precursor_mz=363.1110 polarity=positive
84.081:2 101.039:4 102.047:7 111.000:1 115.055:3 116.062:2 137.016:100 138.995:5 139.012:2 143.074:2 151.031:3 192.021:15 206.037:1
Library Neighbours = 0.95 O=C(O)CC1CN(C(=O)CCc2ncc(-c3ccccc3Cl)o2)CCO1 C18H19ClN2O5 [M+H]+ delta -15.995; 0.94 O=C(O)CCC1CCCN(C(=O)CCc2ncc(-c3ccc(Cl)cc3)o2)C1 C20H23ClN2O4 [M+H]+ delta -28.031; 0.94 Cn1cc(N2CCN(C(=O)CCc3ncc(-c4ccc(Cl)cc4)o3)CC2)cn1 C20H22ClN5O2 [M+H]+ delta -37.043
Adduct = [M+H]+
Candidate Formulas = C18H19ClN2O4 (+1.1 ppm), C16H18N4O4S (-3.2 ppm), C22H19O3P (-9.5 ppm); 116 CHNOPSFCl formulas within 10 ppm
Formula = C18H19ClN2O4
Precursor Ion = C18H20ClN2O4+
Smiles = c1cc(-c2cnc(CCC(=O)N3CCC(C)(C(=O)O)C3)o2)ccc1Cl
Instrument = Bruker timsTOF Pro 2
Collision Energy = 60 eV
Ccs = 189.7
